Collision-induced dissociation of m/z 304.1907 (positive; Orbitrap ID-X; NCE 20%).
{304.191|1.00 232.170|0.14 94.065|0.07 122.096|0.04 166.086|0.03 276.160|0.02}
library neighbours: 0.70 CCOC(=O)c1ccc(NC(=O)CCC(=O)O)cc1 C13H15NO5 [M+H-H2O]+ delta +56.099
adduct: [M+H]+
formula: C18H25NO3
rdbe: 7
smiles: C1CCC(CCC(=O)Nc2ccc(C(=O)OCC)cc2)CC1
